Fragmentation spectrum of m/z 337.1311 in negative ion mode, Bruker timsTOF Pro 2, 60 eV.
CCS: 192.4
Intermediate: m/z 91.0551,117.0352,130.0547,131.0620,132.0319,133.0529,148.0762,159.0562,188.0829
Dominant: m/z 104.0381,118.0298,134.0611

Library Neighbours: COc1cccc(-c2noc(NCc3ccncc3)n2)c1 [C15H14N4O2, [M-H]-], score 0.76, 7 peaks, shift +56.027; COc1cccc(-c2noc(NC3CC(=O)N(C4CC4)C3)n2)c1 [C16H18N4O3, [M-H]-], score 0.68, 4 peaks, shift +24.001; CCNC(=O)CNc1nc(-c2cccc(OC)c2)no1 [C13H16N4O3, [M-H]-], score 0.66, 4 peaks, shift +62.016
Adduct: [M-H]-
Candidate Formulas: C18H18N4O3 (+1.4 ppm), C17H23ClN2O3 (-4.0 ppm), C10H23ClN8OS (-6.0 ppm), C13H24F2N4S2 (-7.9 ppm); 56 CHNOPSFCl formulas within 10 ppm
Formula: C18H18N4O3
Rdbe: 12
Smiles: CNC(=O)c1ccc(CNc2nc(-c3cccc(OC)c3)no2)cc1
Name: 4-({[3-(3-methoxyphenyl)-1,2,4-oxadiazol-5-yl]amino}methyl)-N-methylbenzamide
